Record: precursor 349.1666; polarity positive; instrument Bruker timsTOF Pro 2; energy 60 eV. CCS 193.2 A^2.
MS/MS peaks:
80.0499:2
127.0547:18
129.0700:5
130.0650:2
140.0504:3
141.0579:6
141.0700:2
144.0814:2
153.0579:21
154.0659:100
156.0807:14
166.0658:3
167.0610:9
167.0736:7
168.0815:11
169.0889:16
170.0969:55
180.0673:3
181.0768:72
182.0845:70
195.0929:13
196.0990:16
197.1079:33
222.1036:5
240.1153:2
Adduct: [M+H]+
Neutral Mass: 348.1586
Precursor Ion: C20H21N4O2+
Formula: C20H20N4O2
Rdbe: 13
Smiles: CN(C)c1ccc(-c2cncc(C(=O)NCc3cccc(=O)[nH]3)c2)cc1
Name: 5-[4-(dimethylamino)phenyl]-N-[(6-oxo-1,6-dihydropyridin-2-yl)methyl]pyridine-3-carboxamide
